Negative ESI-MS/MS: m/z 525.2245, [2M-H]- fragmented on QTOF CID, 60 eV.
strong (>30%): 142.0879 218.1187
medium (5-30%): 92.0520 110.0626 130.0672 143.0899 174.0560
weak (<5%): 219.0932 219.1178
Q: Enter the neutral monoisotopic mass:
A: 263.1158
Q: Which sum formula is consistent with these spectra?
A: C14H17NO4
Q: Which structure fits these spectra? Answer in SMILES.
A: COCC1(C(=O)Nc2cccc(C(=O)O)c2)CCC1
